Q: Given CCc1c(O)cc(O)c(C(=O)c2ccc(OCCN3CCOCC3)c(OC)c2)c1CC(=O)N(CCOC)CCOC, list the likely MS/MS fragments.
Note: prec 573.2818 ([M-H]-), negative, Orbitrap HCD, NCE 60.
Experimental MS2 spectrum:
93.0341 ; intensité 434
123.0447 ; intensité 478
175.0396 ; intensité 465
267.0651 ; intensité 594
278.1385 ; intensité 491
283.0602 ; intensité 782
311.0549 ; intensité 999
336.1438 ; intensité 525
